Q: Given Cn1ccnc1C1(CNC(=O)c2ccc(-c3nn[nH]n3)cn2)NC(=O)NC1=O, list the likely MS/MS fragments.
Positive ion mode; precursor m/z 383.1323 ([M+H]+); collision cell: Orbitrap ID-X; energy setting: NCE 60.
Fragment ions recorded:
strong (>30%): 164.046 [C7H6N3O2+] 136.051 [C6H6N3O+] 110.071 [C5H8N3+]
medium (5-30%): 181.072 [C7H9N4O2+] 138.066 [C6H8N3O+] 121.040 [C6H5N2O+] 108.056 [C5H6N3+] 90.034 [C6H4N+] 83.060 [C4H7N2+]
weak (<5%): 180.065 175.062 [C8H7N4O+] 153.077 [C6H9N4O+] 150.066 [C7H8N3O+] 82.029 69.045 [C3H5N2+] 63.023 [C5H3+]
